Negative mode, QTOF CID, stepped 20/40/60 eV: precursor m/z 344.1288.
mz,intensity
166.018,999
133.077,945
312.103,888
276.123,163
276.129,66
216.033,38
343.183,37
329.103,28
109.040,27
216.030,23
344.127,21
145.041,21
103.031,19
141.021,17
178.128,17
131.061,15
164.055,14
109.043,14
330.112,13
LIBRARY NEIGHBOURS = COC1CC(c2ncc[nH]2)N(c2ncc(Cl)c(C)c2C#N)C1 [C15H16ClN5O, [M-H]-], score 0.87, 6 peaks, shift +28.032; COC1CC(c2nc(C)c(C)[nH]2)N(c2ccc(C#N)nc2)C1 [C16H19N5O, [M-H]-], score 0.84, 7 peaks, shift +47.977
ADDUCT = [M-H]-
FORMULA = C17H20ClN5O
FRAGMENTS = 312.103 C16H15ClN5-, 276.123 C16H14N5-, 216.033 C11H7ClN3-, 166.018 C7H5ClN3-, 133.077 C8H9N2-
NEUTRAL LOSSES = CH4O (methanol) to 312.103
SMILES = COC1CC(c2nc(C)c(C)[nH]2)N(c2ncc(Cl)c(C)c2C#N)C1
